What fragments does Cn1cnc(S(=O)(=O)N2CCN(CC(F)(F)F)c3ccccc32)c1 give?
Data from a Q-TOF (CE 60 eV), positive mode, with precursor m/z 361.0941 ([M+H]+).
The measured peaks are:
STRONG, 30-100%: 83.061 [C4H7N2+]; 131.062; 132.069; 145.077; 146.085; 215.081
MEDIUM, 5-30%: 104.050; 106.066 [C7H8N+]; 118.066; 119.063; 186.103; 195.074
Ion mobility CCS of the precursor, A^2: 166.4
